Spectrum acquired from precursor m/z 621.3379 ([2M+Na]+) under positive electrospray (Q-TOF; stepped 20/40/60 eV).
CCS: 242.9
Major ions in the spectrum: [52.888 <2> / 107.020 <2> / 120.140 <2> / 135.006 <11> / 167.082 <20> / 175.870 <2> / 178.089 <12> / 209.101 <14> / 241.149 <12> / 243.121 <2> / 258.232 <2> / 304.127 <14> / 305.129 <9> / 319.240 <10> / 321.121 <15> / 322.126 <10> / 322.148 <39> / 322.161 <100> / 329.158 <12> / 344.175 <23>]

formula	C15H25NO5
fragments	322.161 C15H25NNaO5+; 135.006 C5H4NaO3+
groups	carboxylic acid, amide
smiles	CC(C)C1OCCC1C(=O)NC1(CC(=O)O)CCOCC1
name	2-{4-[2-(propan-2-yl)oxolane-3-amido]oxan-4-yl}acetic acid
